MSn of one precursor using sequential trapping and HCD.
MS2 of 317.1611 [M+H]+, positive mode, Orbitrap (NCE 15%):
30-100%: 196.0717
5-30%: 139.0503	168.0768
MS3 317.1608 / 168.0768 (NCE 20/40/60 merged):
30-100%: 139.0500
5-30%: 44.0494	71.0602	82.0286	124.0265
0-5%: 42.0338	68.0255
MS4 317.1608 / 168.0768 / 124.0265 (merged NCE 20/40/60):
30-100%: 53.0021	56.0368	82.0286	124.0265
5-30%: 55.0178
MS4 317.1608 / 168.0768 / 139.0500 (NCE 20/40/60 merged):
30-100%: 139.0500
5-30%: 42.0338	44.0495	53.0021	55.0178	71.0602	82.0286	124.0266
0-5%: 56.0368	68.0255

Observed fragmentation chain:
C16H21N4O3+, minus C9H11NO gives C7H10N3O2+, minus C2H6N gives C5H4N2O2+
C16H21N4O3+, minus C9H11NO gives C7H10N3O2+, minus CH3N gives C6H7N2O2+
FORMULA	C16H20N4O3
SMILES	COc1nn(C)cc1C(=O)NCC(=O)Nc1cccc(C)c1C
